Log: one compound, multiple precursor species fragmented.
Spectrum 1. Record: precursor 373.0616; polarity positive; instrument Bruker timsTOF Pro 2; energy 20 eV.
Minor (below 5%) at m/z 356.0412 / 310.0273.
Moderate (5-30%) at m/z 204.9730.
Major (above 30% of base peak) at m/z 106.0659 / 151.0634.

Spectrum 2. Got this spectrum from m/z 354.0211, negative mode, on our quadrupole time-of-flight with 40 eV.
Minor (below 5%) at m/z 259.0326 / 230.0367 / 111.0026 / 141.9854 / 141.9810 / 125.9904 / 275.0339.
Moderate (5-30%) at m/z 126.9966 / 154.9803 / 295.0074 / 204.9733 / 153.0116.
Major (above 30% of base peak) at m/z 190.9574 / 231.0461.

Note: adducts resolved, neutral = 355.0278 from 373.0616 as [M+NH4]+; 355.0284 from 354.0211 as [M-H]-.
Question: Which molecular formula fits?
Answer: C15H14ClNO5S
Question: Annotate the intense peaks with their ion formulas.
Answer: from the [M-H]- precursor, 295.0074 C13H10ClNO3S-; 204.9733 C7H6ClO3S-; 190.9574 C6H4ClO3S-; 154.9803 C6H3O3S-; 126.9966 C6H4ClO-
Question: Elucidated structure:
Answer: COc1cc(S(=O)(=O)Nc2ccc(CC(=O)O)cc2)ccc1Cl
Question: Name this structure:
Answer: 2-[4-(4-chloro-3-methoxybenzenesulfonamido)phenyl]acetic acid
